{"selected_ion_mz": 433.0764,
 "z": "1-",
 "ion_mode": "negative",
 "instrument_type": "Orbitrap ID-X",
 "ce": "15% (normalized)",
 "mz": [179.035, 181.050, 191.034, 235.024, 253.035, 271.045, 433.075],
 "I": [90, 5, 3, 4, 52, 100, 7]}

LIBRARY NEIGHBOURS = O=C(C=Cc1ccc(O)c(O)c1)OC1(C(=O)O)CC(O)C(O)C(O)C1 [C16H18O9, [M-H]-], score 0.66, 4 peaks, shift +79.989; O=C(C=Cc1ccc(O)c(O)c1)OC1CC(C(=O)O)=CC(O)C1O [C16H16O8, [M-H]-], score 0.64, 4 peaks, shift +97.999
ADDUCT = [M-H]-
FORMULA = C20H18O11
PRECURSOR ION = C20H17O11-
NP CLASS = Shikimates and Phenylpropanoids > Phenylpropanoids (C6-C3)
SMILES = Oc1ccc(C=CC(=O)OC(C(=O)O)C(O)(Cc2ccc(O)c(O)c2)C(=O)O)cc1O
NAME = Fukinolic acid
